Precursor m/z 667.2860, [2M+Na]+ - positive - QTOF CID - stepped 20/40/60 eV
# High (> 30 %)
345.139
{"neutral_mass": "322.1493", "formula": "C17H20F2N2O2"}
